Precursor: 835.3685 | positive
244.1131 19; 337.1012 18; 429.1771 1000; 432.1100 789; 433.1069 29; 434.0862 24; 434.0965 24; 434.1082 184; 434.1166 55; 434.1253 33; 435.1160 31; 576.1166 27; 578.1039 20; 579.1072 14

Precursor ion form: [2M+Na]+
What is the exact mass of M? 406.1893
Formula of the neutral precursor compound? C24H26N2O4
Which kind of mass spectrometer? Bruker timsTOF Pro 2
Collision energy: 20 eV
Collision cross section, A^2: 283.9
